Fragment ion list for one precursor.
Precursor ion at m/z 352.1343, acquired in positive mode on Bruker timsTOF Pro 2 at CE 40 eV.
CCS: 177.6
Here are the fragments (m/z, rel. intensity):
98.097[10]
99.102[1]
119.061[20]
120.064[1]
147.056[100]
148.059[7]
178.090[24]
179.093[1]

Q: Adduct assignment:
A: [M+H]+
Q: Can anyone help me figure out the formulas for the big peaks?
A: 178.090 C7H16NO2S+, 147.056 C8H7N2O+, 119.061 C7H7N2+
Q: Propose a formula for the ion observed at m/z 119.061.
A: C7H7N2+
Q: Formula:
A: C16H21N3O4S
Q: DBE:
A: 8
Q: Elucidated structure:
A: CS(=O)(=O)CC1CCN(C(=O)Cn2c(=O)[nH]c3ccccc32)CC1
